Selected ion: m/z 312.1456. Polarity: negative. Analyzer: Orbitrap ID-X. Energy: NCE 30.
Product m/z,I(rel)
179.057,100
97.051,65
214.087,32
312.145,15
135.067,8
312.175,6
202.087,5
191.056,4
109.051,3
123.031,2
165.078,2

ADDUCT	[M-H]-
FORMULA	C16H19N5O2
FRAGMENTS	214.087 C13H12NO2-; 202.087 C12H12NO2-; 179.057 C7H7N4O2-; 135.067 C6H7N4-; 97.051 C3H5N4-
SMILES	c1cccc(CC)c1N1CC(C(=O)Nc2n[nH]c(C)n2)CC1=O
